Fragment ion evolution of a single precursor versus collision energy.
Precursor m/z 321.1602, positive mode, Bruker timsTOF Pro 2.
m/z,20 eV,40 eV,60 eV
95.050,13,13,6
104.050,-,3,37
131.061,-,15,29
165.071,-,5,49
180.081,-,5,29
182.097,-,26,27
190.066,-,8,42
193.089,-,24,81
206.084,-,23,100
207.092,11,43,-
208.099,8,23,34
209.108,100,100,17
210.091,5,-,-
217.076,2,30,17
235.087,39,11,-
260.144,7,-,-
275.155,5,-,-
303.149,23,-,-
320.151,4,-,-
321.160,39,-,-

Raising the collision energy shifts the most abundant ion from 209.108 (C14H13N2+) to 206.084 (C14H10N2+).
Adduct: [M+H]+
Fragments: 303.149 C20H19N2O+; 235.087 C15H11N2O+; 217.076 C15H9N2+; 209.108 C14H13N2+; 208.099 C14H12N2+; 207.092 C14H11N2+; 206.084 C14H10N2+; 193.089 C14H11N+
Formula: C20H20N2O2
Smiles: O=C(Nc1c(-c2ccccc2)[nH]c2ccccc12)C(O)C1CCC1
